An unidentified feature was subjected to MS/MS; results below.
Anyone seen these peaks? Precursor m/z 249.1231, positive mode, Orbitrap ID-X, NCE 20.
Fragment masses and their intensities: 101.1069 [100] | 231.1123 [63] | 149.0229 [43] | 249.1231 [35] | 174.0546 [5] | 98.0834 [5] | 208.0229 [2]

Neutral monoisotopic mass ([M+H]+): 249.1231 - 1.0073 = 248.1158 Da
5 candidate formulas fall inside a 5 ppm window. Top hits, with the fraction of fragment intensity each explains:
C11H18F2N2S -0.2 ppm, 68%
C13H16N2O3 -1.1 ppm, 99%
C8H17ClN6O +2.4 ppm, 48%
C7H17N6O2P +3.1 ppm, 50%
A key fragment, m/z 231.1123, matches C13H15N2O2+ derived from C13H16N2O3 and has no counterpart in C11H18F2N2S.
Highest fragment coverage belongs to C13H16N2O3, which deviates by -1.1 ppm and has RDBE 7.
Formulas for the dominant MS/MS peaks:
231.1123 C13H15N2O2+, loss of water (H2O)
174.0546 C10H8NO2+, loss of C3H9NO
149.0229 C8H5O3+, loss of C5H12N2
101.1069 C5H13N2+, loss of C8H4O3
98.0834 C5H10N2+, loss of C8H7O3
Structure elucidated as CN1CCN(C(=O)c2ccccc2C(=O)O)CC1; its formula is C13H16N2O3.
